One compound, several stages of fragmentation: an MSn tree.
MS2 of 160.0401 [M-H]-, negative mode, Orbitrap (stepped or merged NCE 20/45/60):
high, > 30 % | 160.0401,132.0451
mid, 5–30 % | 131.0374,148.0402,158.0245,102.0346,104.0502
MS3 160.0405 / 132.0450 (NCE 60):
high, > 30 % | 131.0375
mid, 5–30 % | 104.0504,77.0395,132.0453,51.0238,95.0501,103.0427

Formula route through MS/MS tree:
C9H6NO2-, minus CO gives C8H6NO-
Anyone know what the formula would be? C9H7NO2. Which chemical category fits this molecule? Indoles and derivatives / Hydroxyindoles. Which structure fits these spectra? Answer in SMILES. O=Cc1c[nH]c2cccc(O)c12. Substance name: 4-hydroxy-1H-indole-3-carbaldehyde. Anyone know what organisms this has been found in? Arabidopsis thaliana.
